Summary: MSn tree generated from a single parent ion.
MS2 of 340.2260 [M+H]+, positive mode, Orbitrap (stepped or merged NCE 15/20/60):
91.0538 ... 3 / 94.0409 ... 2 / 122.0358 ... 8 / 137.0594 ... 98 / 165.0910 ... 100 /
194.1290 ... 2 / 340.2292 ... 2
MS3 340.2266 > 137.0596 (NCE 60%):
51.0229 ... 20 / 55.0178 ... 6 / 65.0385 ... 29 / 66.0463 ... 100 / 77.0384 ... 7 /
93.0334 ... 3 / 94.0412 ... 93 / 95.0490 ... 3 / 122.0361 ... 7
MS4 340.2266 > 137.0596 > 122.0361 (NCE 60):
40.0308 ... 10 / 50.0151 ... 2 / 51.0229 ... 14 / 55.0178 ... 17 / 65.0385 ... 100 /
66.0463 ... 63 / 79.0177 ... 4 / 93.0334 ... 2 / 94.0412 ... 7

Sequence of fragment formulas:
C22H30NO2+ -(C14H21N)-> C8H9O2+ -(CH3)-> C7H6O2+
{"formula": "C22H29NO2", "smiles": "c1(OC)cc(CNCC2(c3ccccc3)CCCC2)ccc1OCC", "name": "N-(4-Ethoxy-3-methoxybenzyl)(1-phenylcyclopentyl)methanamine"}
